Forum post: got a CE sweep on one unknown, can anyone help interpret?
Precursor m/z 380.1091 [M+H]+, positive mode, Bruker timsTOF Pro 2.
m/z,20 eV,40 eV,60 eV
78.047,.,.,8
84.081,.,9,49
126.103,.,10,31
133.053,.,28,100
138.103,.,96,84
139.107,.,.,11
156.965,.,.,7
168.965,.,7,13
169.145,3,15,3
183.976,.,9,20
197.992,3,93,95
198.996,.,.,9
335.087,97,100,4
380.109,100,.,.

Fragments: 335.087 C15H20BrN4+; 197.992 C8H9BrN+; 183.976 C7H7BrN+; 169.145 C8H17N4+; 168.965 C7H6Br+; 138.103 C7H12N3+; 126.103 C6H12N3+
Formula: C16H22BrN5O
Smiles: c1cc(Br)cc(C(C(N)=O)N(C)Cc2n[nH]c(C(C)(C)C)n2)c1
